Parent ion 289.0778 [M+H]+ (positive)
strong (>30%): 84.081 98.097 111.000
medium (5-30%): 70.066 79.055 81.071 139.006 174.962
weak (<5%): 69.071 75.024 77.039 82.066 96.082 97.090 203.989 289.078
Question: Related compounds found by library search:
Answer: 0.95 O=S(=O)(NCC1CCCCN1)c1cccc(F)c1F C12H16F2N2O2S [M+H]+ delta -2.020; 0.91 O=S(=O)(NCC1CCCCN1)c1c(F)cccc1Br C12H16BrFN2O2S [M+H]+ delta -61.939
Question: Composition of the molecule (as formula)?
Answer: C12H17ClN2O2S
Question: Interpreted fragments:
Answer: 111.000 C6H4Cl+; 98.097 C6H12N+; 84.081 C5H10N+
Question: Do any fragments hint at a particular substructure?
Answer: 84.081 = tetrahydropyridinium (piperidine type), 77.039 = phenyl
Question: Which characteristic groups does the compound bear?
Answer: secondary amine; sulfonamide; benzene ring; piperidine; aryl chloride
Question: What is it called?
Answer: 2-chloro-N-[(piperidin-2-yl)methyl]benzene-1-sulfonamide
Question: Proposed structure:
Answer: N1CCCCC1CNS(=O)(=O)c1ccccc1Cl
Question: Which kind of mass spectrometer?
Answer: Bruker timsTOF Pro 2
Question: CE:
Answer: 40 eV
Question: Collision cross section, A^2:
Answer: 163.3
